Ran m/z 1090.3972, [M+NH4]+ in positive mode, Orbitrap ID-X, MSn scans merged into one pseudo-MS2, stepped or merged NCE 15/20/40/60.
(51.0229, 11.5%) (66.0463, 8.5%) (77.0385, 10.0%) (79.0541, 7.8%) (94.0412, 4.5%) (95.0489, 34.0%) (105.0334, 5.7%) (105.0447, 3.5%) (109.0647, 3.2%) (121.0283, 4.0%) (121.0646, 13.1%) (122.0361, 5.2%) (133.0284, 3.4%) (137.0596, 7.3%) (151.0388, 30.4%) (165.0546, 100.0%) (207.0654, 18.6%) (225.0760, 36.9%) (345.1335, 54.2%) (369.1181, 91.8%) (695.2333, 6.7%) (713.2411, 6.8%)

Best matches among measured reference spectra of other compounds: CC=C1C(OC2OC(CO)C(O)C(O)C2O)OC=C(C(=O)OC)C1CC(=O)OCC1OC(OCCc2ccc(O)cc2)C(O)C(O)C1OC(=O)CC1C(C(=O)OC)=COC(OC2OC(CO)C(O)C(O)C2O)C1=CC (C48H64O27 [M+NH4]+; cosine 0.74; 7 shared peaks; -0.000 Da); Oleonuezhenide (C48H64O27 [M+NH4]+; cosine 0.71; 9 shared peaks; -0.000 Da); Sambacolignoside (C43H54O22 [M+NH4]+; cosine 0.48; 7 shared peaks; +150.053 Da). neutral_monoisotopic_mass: 1072.3635. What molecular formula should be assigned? C48H64O27. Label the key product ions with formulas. 369.1181 C17H21O9+; 77.0385 C6H5+; 51.0229 C4H3+. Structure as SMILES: CC=C1C(OC2OC(CO)C(O)C(O)C2O)OC=C(C(=O)OC)C1CC(=O)OCC1OC(OCCc2ccc(OC(=O)CC3C(C(=O)OC)=COC(OC4OC(CO)C(O)C(O)C4O)C3=CC)cc2)C(O)C(O)C1O. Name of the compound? GI-3.
